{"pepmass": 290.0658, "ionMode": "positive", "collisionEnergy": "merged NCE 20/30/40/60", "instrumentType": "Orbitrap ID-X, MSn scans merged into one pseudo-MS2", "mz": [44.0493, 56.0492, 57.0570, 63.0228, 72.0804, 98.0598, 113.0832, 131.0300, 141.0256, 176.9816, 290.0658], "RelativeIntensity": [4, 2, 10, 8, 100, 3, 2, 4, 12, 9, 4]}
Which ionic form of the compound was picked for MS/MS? [M+H]+. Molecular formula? C12H13F2NO3S. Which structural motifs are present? amide; sulfone; benzene ring; aryl fluoride. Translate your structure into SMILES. CN(C(=O)CS(=O)(=O)c1cc(F)ccc1F)C1CC1.
